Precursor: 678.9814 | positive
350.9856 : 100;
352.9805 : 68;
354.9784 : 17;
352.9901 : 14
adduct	[2M+Na]+
neutral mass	327.9952
formula	C12H10Cl2N4OS
instrument	Bruker timsTOF Pro 2
collision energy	20 eV
ccs	230.8
